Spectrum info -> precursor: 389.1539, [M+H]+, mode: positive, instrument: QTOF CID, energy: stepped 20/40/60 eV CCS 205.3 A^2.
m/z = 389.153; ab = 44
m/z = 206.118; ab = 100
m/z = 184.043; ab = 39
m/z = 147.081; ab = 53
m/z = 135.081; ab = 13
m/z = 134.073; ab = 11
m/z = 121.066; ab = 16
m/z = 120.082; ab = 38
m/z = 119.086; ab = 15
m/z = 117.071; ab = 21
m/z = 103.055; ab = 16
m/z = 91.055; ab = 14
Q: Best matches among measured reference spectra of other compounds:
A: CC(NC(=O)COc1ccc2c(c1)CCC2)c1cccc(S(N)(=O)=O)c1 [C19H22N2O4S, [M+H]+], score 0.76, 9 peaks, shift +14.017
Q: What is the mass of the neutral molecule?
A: 388.1457
Q: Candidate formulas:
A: C20H24N2O4S (+2.4 ppm), C16H26FN4O2PS (-8.2 ppm), C14H29FN2O5S2 (-9.2 ppm), C23H26ClFS (+9.9 ppm); 126 CHNOPSFCl formulas within 10 ppm
Q: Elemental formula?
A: C20H24N2O4S
Q: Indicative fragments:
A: 91.055 = benzyl/tropylium
Q: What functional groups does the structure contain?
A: amide; sulfonamide; benzene ring
Q: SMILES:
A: CC(c1ccc(S(N)(=O)=O)cc1)N(C)C(=O)COc1ccc2c(c1)CCC2
Q: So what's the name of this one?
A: 2-(2,3-dihydro-1H-inden-5-yloxy)-N-methyl-N-[1-(4-sulfamoylphenyl)ethyl]acetamide
